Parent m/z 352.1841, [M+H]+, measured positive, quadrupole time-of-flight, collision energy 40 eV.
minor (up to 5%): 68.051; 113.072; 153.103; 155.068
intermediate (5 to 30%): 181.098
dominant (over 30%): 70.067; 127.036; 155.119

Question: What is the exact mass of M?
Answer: 351.1758
Question: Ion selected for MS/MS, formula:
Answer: C18H24F2N3O2+
Question: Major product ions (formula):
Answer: 181.098 C9H13N2O2+, 155.119 C8H15N2O+, 127.036 C7H5F2+, 113.072 C5H9N2O+, 70.067 C4H8N+
Question: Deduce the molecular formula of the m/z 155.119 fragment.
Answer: C8H15N2O+
Question: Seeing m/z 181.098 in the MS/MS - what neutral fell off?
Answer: C9H11F2N
Question: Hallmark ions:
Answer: 70.067 = pyrrolinium (proline/pyrrolidine immonium)
Question: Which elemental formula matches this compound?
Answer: C18H23F2N3O2
Question: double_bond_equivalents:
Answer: 8
Question: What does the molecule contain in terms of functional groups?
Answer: amide, urea, benzene ring, pyrrolidine, aryl fluoride
Question: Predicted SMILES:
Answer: c1cc(F)cc(C(CC)NC(=O)N2CCCC2C(=O)NC2CC2)c1F
